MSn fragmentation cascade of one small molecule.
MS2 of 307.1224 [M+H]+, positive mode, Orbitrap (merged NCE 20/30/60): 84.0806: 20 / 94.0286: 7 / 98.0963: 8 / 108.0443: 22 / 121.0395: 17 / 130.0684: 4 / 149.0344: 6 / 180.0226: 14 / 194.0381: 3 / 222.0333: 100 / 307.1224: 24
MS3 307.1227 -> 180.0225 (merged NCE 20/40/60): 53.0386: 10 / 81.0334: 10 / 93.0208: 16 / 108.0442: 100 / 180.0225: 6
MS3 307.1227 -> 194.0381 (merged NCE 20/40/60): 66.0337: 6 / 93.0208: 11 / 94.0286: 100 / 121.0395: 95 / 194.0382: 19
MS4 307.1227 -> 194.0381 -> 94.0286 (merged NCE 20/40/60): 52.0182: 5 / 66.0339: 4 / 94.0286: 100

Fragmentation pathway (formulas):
C14H19N4O2S+ -(C7H13NO)-> C7H6N3OS+
C14H19N4O2S+ -(C6H11NO)-> C8H8N3OS+
{"formula": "C14H18N4O2S", "smiles": "Cn1c(SCC(=O)N2CCCCC2)nnc1-c1ccco1", "name": "5-(2-furyl)-4-methyl-4H-1,2,4-triazol-3-yl 2-oxo-2-(1-piperidinyl)ethyl sulfide"}
